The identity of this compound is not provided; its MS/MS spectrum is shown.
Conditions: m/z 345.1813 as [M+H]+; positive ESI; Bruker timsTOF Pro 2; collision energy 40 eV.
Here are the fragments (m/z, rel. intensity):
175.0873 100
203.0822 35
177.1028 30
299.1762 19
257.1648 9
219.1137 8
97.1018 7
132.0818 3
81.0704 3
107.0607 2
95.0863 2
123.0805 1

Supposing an [M+H]+ ion, M works out to 345.1813 - 1.0073 = 344.1740 Da.
Elemental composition C19H24N2O4 (+1.2 ppm, RDBE 9), picked from 51 formulas within 10 ppm.
Explaining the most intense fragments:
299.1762 C18H23N2O2+, loss of formic acid (or H2O + CO) (CH2O2)
257.1648 C16H21N2O+, loss of C3H4O3
219.1137 C12H15N2O2+, loss of C7H10O2
203.0822 C11H11N2O2+, loss of C8H14O2
177.1028 C10H13N2O+, loss of C9H12O3
175.0873 C10H11N2O+, loss of C9H14O3
97.1018 C7H13+, loss of C12H12N2O4
Compound: C1CC(=O)N(c2ccc(NC(=O)CC3(C(=O)O)CCCCC3)cc2)C1; Formula: C19H24N2O4
